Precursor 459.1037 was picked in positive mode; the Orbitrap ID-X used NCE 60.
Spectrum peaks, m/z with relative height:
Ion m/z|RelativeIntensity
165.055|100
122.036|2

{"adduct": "[M+H]+", "formula": "C22H22N2O5S2", "precursor_ion": "C22H23N2O5S2+", "fragments": "165.055 C9H9O3+", "smiles": "COc1ccc(C(=O)Nc2ccc3c(c2)N(S(=O)(=O)c2cccs2)CCC3)c(OC)c1"}
